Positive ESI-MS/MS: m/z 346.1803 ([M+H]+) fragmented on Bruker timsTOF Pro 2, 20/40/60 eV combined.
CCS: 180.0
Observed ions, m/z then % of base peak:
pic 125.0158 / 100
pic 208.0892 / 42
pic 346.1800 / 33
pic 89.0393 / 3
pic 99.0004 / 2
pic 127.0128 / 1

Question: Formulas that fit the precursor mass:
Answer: C15H24F5NO2 (+0.9 ppm), C18H24ClN5 (+2.9 ppm), C9H28N7O3PS (+5.3 ppm), C14H30Cl2FN3O (-5.7 ppm), C21H22F3N (+7.5 ppm); 47 CHNOPSFCl formulas within 10 ppm
Question: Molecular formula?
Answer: C18H24ClN5
Question: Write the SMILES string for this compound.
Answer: Clc1ccc(CN2CCC(NC3CCc4ncnn4C3)CC2)cc1
